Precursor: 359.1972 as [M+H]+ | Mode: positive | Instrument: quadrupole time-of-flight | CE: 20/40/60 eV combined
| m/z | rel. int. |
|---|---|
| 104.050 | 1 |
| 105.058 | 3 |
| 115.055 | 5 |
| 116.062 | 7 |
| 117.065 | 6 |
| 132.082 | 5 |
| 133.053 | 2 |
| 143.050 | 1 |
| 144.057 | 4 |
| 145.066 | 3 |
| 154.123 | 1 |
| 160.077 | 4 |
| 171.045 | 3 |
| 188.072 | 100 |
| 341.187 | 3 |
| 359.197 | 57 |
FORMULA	C20H26N2O4
GROUPS	amide; lactam; benzene ring; morpholine
SMILES	CC1CN(C(=O)c2ccc3c(c2)CCCC(=O)N3)CC2(CCOCC2)O1
